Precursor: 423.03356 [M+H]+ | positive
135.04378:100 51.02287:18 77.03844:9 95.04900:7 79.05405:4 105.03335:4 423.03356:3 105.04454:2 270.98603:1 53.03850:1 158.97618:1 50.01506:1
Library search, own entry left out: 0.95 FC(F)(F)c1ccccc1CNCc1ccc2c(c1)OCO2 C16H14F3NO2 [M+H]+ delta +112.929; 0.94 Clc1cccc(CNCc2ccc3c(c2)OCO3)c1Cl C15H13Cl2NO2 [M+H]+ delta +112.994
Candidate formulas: C12H21Cl2F4O3PS (+0.1 ppm), C19H16Cl2N2O3S (+1.0 ppm), C14H11Cl2F3N6O2 (-2.3 ppm), C15H14ClF6O3P (-2.5 ppm), C19H10ClF3N2O4 (-4.3 ppm); 171 CHNOPSFCl formulas within 5 ppm
What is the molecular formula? C19H16Cl2N2O3S
Which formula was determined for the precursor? C19H17Cl2N2O3S+
Assigned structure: OCc1cnc(SCc2ccc(Cl)cc2Cl)n1Cc1ccc2c(c1)OCO2
MS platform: Orbitrap ID-X, MSn scans merged into one pseudo-MS2
Which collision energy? stepped or merged NCE 20/30/40/60
